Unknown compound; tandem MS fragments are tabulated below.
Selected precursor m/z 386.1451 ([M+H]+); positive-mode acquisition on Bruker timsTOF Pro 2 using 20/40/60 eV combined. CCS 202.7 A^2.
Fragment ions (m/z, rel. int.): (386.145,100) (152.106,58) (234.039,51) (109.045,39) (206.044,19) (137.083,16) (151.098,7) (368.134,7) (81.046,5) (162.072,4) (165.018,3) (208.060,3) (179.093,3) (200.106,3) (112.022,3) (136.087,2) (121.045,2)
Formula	C19H20FN5OS
Smiles	Cc1nc(Cc2ccc(F)cc2)sc1C(=O)NCc1ccnc(N(C)C)n1
